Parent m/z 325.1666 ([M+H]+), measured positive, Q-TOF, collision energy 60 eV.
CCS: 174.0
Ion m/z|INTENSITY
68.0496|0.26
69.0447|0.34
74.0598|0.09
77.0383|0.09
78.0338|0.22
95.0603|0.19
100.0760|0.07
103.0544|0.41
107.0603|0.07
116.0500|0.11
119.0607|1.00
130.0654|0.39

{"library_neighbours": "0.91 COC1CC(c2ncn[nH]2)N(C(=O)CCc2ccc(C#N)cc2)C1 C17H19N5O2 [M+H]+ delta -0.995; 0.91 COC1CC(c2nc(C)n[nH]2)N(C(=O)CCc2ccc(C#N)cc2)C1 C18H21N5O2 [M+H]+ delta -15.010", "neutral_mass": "324.1586", "formula": "C18H20N4O2", "precursor_ion": "C18H21N4O2+", "fragments": "130.0654 C9H8N+, 119.0607 C7H7N2+, 116.0500 C8H6N+, 103.0544 C8H7+, 95.0603 C5H7N2+, 78.0338 C5H4N+, 69.0447 C3H5N2+, 68.0496 C4H6N+", "rdbe": "11", "smiles": "COC1CC(c2ncc[nH]2)N(C(=O)CCc2ccc(C#N)cc2)C1"}
